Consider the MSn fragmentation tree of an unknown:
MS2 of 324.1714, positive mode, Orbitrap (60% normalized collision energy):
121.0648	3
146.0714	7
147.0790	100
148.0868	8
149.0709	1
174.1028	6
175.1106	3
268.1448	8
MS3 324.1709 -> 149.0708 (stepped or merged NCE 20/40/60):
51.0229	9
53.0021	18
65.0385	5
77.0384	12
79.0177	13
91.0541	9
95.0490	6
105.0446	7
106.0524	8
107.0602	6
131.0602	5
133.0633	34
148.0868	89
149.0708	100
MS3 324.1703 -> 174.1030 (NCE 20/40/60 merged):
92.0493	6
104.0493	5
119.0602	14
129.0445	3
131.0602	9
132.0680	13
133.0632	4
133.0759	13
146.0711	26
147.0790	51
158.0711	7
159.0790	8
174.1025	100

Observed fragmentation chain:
C19H22N3O2+ -(C9H10O2)-> C10H12N3+
Q: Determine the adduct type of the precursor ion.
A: [M+H]+
Q: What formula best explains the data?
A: C19H21N3O2
Q: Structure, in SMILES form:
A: CCC(=O)N=c1n(C)c2ccccc2n1CCOc1ccccc1
